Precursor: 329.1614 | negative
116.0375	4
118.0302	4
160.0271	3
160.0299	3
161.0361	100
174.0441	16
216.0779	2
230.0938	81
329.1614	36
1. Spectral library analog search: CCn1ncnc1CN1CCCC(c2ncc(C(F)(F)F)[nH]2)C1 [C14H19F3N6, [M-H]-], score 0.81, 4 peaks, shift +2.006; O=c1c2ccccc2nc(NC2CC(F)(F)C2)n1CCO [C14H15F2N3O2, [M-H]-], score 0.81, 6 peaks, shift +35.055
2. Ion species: [M-H]-
3. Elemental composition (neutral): C17H22N4O3
4. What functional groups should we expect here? amide, alcohol, benzene ring, pyrrolidine, pyrimidine
5. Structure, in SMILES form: CN(C)C(=O)C1CCN(c2nc3ccccc3c(=O)n2CCO)C1
6. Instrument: Bruker timsTOF Pro 2
7. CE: 40 eV
8. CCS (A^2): 177.0
